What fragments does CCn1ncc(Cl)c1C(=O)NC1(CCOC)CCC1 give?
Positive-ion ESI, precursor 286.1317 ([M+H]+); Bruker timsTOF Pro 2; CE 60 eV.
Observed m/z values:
dominant (> 30 %): 128.985 | intermediate (5–30 %): 72.985, 75.996, 79.055, 103.006 | minor (≤ 5 %): 73.980, 77.039, 81.070
CCS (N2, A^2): 165.8
